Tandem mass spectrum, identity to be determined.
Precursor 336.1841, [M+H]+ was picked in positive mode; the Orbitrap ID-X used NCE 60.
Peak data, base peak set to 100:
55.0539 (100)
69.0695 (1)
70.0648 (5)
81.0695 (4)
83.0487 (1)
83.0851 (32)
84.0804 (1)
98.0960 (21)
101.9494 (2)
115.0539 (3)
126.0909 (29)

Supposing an [M+H]+ ion, M works out to 336.1841 - 1.0073 = 335.1768 Da.
Accurate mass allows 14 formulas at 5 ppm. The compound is C18H26ClN3O (+1.1 ppm, 7 rings plus double bonds).
Here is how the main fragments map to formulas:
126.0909 C7H12NO+, loss of C11H15ClN2
98.0960 C6H12N+, loss of C12H15ClN2O
83.0851 C6H11+, loss of C12H16ClN3O
81.0695 C6H9+, loss of C12H18ClN3O
70.0648 C4H8N+, loss of C14H19ClN2O
55.0539 C4H7+, loss of C14H20ClN3O
Parts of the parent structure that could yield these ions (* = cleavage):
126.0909 *C(=O)N1CCCCCC1
98.0960 *N1CCCCCC1
83.0851 *CCCCCC*
81.0695 *CCCCCC*
Note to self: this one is Cc1ccc(N2CCN(C(=O)N3CCCCCC3)CC2)cc1Cl, C18H26ClN3O.
